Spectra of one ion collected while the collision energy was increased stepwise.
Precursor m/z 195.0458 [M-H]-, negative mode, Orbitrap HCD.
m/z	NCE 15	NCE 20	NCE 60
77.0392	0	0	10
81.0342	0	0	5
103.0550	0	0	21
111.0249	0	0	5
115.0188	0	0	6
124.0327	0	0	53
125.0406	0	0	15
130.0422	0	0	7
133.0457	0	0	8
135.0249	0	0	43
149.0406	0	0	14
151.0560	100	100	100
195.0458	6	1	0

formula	C10H9FO3
smiles	O=C(O)C1COc2ccc(F)cc2C1
